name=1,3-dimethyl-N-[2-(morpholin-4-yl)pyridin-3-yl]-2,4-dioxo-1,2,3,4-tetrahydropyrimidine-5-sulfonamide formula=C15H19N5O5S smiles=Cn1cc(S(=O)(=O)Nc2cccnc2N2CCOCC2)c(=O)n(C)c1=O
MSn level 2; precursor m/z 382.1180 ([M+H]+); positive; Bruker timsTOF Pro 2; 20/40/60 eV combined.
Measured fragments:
low abundance | 86.0604 [C4H8NO+],133.0772 [C8H9N2+],136.0513,136.0858 [C7H10N3+],164.0824 [C8H10N3O+]
less abundant | 178.0983 [C9H12N3O+],107.0611 [C6H7N2+],120.0604,109.0643,94.0531 [C5H6N2+],148.0882 [C8H10N3+],151.0753,119.0612 [C7H7N2+],93.0454 [C5H5N2+]
abundant | 382.1194 [C15H20N5O5S+],134.0721 [C7H8N3+],121.0769 [C7H9N2+],179.1060,122.0732
